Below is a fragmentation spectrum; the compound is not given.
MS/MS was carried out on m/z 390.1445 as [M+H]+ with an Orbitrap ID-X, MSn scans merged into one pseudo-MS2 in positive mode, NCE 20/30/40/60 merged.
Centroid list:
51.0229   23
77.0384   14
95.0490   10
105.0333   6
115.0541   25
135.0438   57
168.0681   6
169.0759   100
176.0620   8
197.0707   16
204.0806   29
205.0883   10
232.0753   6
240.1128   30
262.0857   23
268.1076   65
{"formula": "C22H19N3O4", "smiles": "CN1CC(=O)N2C(Cc3c([nH]c4ccccc34)C2c2ccc3c(c2)OCO3)C1=O", "name": "Tadalafil"}
